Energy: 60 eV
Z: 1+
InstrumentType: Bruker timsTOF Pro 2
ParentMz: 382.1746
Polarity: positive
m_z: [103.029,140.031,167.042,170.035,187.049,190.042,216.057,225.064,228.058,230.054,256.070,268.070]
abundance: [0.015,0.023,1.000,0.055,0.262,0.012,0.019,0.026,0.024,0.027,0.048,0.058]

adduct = [M+H]+
neutral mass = 381.1664
precursor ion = C19H23F3N3O2+
fragments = 268.070 C12H9F3N3O+; 256.070 C11H9F3N3O+; 187.049 C8H6F3N2+; 170.035 C9H4N3O+; 167.042 C8H5F2N2+
formula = C19H22F3N3O2
rdbe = 9
groups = amide, pyridine, imidazole, trifluoromethyl
smiles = O=C(NC1CCOC2(CCCCC2)C1)c1c(C(F)(F)F)nc2ccccn12
